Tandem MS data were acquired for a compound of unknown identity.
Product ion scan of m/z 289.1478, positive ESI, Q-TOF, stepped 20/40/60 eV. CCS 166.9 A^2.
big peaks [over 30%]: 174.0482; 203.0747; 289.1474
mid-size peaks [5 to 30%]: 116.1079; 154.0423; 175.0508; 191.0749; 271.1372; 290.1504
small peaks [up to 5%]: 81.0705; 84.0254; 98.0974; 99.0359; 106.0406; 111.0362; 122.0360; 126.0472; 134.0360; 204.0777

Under [M+H]+, neutral M equals 289.1478 - 1.0073 = 288.1405 Da.
My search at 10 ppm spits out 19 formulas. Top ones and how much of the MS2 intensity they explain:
C14H22ClFN2O +0.2 ppm, 92%
C12H18F2N4O2 +2.6 ppm, 92%
C15H17FN4O +6.5 ppm, 92%
Coverage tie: C12H18F2N4O2 and C15H17FN4O. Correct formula C12H18F2N4O2, mass error +2.6 ppm, RDBE 5.
With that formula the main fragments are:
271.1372 C12H17F2N4O+, loss of water (H2O)
203.0747 C7H9F2N4O+, loss of C5H10O
191.0749 C6H9F2N4O+, loss of C6H10O
174.0482 C6H6F2N3O+, loss of C6H13NO
116.1079 C6H14NO+, loss of C6H5F2N3O
We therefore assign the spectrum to CC(C)(O)C1CN(C(=O)Nc2ccn(CC(F)F)n2)C1, a compound of formula C12H18F2N4O2.
